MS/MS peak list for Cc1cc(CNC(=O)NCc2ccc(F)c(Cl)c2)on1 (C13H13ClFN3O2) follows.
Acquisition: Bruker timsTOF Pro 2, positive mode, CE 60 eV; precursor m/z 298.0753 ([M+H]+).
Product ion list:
{"mz": [143.0062,107.0297,108.0368,116.9903,83.0295,96.0450], "RelativeIntensity": [100,48,31,16,8,6]}
Ion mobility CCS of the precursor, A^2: 165.6
